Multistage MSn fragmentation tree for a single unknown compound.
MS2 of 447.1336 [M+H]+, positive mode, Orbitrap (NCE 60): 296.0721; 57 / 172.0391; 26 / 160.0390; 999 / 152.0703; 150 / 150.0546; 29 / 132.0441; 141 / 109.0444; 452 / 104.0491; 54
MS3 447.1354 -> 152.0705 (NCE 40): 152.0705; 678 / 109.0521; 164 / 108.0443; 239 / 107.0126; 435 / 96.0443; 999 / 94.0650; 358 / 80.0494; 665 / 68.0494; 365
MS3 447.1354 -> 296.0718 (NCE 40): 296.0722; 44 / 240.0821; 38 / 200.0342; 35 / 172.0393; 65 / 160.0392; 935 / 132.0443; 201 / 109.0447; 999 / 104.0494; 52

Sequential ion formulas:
C25H20FN2O5+ -(C17H10FNO3)-> C8H10NO2+
C25H20FN2O5+ -(C8H9NO2)-> C17H11FNO3+
Candidate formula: C25H19FN2O5
Any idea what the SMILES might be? O=C(Cc1ccc(F)cc1)Nc1c(C(=O)Nc2ccc3c(c2)OCCO3)oc2ccccc12
